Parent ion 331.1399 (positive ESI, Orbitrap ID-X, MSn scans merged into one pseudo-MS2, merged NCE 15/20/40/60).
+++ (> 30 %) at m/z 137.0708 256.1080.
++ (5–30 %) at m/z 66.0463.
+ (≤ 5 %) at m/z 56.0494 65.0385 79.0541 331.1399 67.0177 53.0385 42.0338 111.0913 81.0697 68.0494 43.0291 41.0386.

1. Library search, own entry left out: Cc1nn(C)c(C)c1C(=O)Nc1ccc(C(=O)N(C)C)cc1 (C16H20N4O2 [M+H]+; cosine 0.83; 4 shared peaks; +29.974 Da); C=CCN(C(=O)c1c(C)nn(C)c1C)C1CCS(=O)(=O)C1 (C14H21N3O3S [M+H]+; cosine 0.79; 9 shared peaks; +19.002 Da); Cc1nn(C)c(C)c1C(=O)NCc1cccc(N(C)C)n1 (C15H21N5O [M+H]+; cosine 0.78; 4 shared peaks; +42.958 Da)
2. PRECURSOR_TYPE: [M+H]+
3. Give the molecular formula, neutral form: C16H18N4O4
4. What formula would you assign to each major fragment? 256.1080 C14H14N3O2+; 137.0708 C7H9N2O+; 79.0541 C6H7+
5. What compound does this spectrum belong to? 2-{[4-(1,3,5-trimethyl-1H-pyrazole-4-amido)phenyl]formamido}acetic acid
6. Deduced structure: Cc1nn(C)c(C)c1C(=O)Nc1ccc(C(=O)NCC(=O)O)cc1
